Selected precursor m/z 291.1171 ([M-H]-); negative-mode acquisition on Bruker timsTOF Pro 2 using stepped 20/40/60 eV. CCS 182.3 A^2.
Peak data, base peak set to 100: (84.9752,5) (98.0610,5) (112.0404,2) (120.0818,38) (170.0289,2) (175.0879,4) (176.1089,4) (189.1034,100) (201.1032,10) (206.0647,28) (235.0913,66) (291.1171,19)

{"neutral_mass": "292.1245", "precursor_ion": "C15H19N2O2S-", "fragments": "235.0913 C12H15N2OS-, 189.1034 C11H13N2O-, 120.0818 C8H10N-", "formula": "C15H20N2O2S", "rdbe": "7", "groups": "amide; thioether; benzene ring", "smiles": "c1c(C)ccc(NC(=O)C2CSCN2C(=O)CC)c1C", "name": "N-(2,4-dimethylphenyl)-3-propanoyl-1,3-thiazolidine-4-carboxamide"}
